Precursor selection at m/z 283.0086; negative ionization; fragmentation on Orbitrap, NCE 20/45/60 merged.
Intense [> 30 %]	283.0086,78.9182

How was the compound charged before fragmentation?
[M-H]-
Candidate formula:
C11H13BrN2O2
Which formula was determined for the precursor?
C11H12BrN2O2-
Major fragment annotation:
78.9182 Br-
Report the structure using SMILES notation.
O=C(O)C1CCN(c2cccc(Br)n2)CC1
